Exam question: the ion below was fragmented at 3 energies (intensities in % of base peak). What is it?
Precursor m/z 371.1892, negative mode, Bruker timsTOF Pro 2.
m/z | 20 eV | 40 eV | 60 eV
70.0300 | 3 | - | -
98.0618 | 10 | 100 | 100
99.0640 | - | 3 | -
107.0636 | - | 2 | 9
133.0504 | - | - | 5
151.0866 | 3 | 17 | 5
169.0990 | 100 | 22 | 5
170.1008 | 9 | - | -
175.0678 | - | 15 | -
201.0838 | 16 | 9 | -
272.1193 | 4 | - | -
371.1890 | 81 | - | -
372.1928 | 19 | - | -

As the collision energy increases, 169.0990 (C8H13N2O2-) gives way to 98.0618 (C5H8NO-) as the dominant ion.
1. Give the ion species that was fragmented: [M-H]-
2. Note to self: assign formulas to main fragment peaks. 201.0838 C12H10FN2-; 175.0678 C10H8FN2-; 169.0990 C8H13N2O2-; 151.0866 C8H11N2O-; 98.0618 C5H8NO-
3. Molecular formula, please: C20H25FN4O2
4. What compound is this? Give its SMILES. Cc1c(C(C)NC(=O)CCNC(=O)C2CC2C)cnn1-c1ccc(F)cc1
